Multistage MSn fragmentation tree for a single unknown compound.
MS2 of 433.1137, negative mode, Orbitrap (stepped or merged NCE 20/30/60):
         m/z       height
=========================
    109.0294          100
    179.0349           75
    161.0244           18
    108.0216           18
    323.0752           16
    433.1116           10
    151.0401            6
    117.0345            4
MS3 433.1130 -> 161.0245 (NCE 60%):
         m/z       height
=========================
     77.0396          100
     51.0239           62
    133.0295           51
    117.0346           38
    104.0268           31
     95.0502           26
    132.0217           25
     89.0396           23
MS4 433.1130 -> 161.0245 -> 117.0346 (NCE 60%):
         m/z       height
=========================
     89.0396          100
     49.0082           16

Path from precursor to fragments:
C21H21O10- -(C12H16O7)-> C9H5O3- -(CO2)-> C8H5O-
What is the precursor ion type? [M-H]-
Top-ranked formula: C21H22O10
So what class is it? Lipids and lipid-like molecules / Saccharolipids
Q: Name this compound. Robustaside D
SMILES: O(CC1OC(Oc2ccc(O)cc2)C(O)C(O)C1O)C(=O)C=CC1(O)C=CC(=O)C=C1
